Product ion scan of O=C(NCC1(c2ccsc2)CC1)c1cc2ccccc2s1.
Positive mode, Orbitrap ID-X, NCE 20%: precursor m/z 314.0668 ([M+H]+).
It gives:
mz,intensity,formula
135.0259,29,C8H7S+
137.0415,104,C8H9S+
161.0051,999,C9H5OS+
178.0318,343,C9H8NOS+
314.0667,52,C17H16NOS2+
